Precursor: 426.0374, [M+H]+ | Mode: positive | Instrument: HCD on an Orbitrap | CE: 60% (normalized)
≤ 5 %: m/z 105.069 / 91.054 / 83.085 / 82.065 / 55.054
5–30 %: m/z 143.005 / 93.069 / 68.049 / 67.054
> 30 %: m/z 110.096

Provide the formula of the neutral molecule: C18H18BrClFN3O. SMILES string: O=C(Cc1c(F)cccc1Cl)N1C2CCC1CC(n1cc(Br)cn1)C2.
